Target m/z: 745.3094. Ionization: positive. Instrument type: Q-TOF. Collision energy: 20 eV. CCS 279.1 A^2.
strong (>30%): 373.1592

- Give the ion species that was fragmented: [2M+H]+
- Empirical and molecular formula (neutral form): C20H24N2O3S
- What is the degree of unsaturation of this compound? 10
